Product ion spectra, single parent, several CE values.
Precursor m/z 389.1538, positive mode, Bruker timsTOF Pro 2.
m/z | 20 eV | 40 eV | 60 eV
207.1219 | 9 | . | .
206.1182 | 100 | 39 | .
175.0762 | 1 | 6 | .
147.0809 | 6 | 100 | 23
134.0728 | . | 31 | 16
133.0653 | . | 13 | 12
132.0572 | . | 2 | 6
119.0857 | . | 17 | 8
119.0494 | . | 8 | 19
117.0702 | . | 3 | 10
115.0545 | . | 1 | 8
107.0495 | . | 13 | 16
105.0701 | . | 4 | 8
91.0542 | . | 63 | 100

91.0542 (C7H7+) becomes the base peak at high energy, while 206.1182 (C12H16NO2+) holds that role at low energy.
Adduct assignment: [M+H]+
What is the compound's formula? C20H24N2O4S
Connectivity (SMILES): CCC(NC(=O)c1cc2c(s1)CCOC2)c1ccccc1OCC(=O)NC
What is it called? N-(1-{2-[(methylcarbamoyl)methoxy]phenyl}propyl)-4H,6H,7H-thieno[3,2-c]pyran-2-carboxamide
